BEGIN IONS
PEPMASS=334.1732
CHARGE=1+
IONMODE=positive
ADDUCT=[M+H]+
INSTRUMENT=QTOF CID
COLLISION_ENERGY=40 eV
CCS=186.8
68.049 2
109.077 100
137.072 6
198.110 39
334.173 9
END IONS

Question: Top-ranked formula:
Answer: C18H21F2N3O
Question: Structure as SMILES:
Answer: Cc1n[nH]c(C)c1CC(=O)N1CCC(c2cccc(F)c2F)CC1
Question: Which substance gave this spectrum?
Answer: 1-[4-(2,3-difluorophenyl)piperidin-1-yl]-2-(3,5-dimethyl-1H-pyrazol-4-yl)ethan-1-one
